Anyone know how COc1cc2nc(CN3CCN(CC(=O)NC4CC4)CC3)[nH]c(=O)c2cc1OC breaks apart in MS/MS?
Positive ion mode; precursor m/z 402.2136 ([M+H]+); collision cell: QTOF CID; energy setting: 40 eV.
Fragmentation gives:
major: [196.145	111.092	98.085]
moderate: [317.162	262.119	260.104	243.077	219.077	207.077	181.122	139.087	122.061	99.092	97.077]
